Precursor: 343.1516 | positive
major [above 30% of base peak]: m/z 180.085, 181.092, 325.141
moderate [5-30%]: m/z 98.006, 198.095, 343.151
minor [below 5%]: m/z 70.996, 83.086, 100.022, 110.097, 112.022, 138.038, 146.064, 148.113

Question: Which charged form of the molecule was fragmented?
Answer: [M+H]+
Question: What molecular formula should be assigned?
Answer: C16H26N2O2S2
Question: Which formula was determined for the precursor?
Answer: C16H27N2O2S2+
Question: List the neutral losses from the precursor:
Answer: H2O (water) to 325.141
Question: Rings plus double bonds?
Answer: 5
Question: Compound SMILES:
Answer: CC(C)CNC(=O)CS(=O)Cc1csc(C2CCCCC2)n1
Question: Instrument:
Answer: Bruker timsTOF Pro 2
Question: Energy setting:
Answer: stepped 20/40/60 eV
Question: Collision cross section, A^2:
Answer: 180.7
